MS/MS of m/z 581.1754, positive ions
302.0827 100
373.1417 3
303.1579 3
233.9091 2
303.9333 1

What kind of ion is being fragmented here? [2M+Na]+. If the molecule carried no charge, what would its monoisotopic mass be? 279.0929. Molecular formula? C14H17NO3S. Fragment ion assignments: 302.0827 C14H17NNaO3S+. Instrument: Bruker timsTOF Pro 2. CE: 20 eV. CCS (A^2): 293.1.
